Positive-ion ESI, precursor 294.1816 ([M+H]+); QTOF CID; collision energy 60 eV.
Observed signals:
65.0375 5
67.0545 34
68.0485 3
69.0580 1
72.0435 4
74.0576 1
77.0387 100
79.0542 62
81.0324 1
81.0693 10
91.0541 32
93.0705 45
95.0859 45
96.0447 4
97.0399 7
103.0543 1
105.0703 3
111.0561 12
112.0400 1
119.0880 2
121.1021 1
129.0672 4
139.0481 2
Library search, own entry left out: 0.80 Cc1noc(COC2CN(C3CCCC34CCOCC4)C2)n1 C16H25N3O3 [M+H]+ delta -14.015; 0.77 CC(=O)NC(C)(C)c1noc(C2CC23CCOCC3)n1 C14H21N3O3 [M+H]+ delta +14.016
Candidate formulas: C8H23N9OS (-1.0 ppm), C15H23N3O3 (+1.3 ppm), C13H28NO4P (-4.3 ppm), C14H28ClNO3 (-4.9 ppm); 13 CHNOPSFCl formulas within 10 ppm
Elemental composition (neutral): C15H23N3O3
Interpreted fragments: 95.0859 C7H11+, 93.0705 C7H9+, 79.0542 C6H7+, 77.0387 C6H5+, 67.0545 C5H7+
Annotation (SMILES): Cc1noc(C)c1NC(=O)NC1CCOC2(CCCC2)C1
